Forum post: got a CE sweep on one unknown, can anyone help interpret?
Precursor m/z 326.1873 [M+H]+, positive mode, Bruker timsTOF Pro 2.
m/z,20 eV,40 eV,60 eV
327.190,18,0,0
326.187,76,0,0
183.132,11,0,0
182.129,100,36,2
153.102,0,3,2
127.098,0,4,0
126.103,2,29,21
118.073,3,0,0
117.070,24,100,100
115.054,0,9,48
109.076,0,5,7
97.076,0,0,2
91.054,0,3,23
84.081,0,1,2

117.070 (C9H9+) becomes the base peak at high energy, while 182.129 (C9H16N3O+) holds that role at low energy.
Q: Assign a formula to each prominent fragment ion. 182.129 C9H16N3O+; 126.103 C6H12N3+; 117.070 C9H9+; 115.054 C9H7+; 91.054 C7H7+
Molecular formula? C19H23N3O2
Top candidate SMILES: C(C)c1nc(C2CCCN(C(=O)C3CCc4ccccc43)C2)no1
